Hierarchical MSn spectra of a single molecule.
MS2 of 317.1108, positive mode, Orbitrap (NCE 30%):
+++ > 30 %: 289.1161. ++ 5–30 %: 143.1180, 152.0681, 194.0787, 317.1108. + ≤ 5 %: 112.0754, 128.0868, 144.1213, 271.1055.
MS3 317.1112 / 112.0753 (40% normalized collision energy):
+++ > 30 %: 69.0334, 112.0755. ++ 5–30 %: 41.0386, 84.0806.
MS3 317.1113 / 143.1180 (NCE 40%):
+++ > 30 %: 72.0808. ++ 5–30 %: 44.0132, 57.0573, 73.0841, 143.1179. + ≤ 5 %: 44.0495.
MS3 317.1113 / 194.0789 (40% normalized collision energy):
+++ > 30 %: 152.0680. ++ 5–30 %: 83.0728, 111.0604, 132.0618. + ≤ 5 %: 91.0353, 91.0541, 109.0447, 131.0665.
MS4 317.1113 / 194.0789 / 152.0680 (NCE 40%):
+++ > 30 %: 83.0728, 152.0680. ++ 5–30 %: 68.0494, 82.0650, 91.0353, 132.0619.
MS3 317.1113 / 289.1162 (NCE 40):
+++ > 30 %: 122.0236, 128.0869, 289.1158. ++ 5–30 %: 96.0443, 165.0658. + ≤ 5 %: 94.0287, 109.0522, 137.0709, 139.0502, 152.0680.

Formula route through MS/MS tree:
C14H16F3N2O3+, minus C8H6F3NO2 gives C6H10NO+
C14H16F3N2O3+, minus C6H5NO2 gives C8H11F3NO+, minus C2H2O gives C6H9F3N+
C14H16F3N2O3+, minus CO gives C13H16F3N2O2+
{"adduct": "[M+H]+", "formula": "C14H15F3N2O3", "smiles": "CC1(C)C(C(F)(F)F)CCN1C(=O)c1ccnc(C(=O)O)c1"}
